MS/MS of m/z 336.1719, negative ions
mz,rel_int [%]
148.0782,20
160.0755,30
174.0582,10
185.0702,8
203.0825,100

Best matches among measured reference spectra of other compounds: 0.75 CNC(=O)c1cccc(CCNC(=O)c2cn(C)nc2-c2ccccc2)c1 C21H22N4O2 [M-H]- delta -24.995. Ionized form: [M-H]-. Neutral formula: C20H23N3O2. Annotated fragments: 203.0825 C11H11N2O2-; 185.0702 C11H9N2O-; 160.0755 C10H10NO-; 148.0782 C9H10NO-. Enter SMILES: CNC(=O)c1cccc(CCNC(=O)N2CCc3ccccc3C2)c1. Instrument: Bruker timsTOF Pro 2. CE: 20 eV. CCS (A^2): 179.7.
